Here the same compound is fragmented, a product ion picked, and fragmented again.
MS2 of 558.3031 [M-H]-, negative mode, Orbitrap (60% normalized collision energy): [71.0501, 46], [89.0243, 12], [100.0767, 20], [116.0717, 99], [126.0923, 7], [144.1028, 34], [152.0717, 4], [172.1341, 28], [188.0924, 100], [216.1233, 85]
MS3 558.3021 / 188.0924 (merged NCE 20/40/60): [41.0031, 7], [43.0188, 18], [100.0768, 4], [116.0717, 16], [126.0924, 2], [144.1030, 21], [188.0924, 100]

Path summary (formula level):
C26H44N3O10-, minus C18H30N2O6 gives C8H14NO4-
FORMULA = C26H45N3O10
CLASS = Organic acids and derivatives > Peptidomimetics > Depsipeptides
SMILES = CC(O)C(=O)NC(C(=O)OC(C(=O)NC(C(=O)OC(C)C(=O)NC(C(=O)O)C(C)C)C(C)C)C(C)C)C(C)C
